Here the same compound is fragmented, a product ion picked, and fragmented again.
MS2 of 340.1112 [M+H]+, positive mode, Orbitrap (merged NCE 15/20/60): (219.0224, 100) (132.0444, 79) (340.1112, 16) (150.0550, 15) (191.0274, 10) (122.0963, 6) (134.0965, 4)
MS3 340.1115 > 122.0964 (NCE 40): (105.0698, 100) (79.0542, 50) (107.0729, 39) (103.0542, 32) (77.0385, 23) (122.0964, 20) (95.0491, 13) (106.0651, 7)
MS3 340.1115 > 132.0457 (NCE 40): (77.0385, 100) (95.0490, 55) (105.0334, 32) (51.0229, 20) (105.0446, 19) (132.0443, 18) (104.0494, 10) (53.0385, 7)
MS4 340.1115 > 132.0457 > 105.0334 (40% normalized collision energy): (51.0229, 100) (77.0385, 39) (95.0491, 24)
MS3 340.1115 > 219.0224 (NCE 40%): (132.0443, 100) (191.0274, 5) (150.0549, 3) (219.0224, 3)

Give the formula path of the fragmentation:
C18H18N3O2S+ -(C10H6N2O2S)-> C8H12N+
C18H18N3O2S+ -(C8H11N)-> C10H7N2O2S+
- what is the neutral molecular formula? C18H17N3O2S
- Can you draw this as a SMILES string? Cc1cccc(C)c1NC(=O)CSc1nc(=O)c2ccccc2[nH]1
